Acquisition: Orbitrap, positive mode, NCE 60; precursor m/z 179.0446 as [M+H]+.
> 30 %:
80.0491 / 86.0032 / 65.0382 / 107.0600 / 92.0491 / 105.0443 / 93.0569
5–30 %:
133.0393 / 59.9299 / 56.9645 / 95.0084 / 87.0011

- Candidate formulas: C6H8F2N2S (-1.7 ppm), C8H6N2O3 (-2.9 ppm)
- Candidate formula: C8H6N2O3
- Assigned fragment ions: 133.0393 C7H5N2O+; 107.0600 C6H7N2+; 105.0443 C6H5N2+
- Observed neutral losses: CH2O2 (formic acid (or H2O + CO)) to 133.0393
- Give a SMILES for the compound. O=C(O)c1ccc2[nH]c(=O)[nH]c2c1
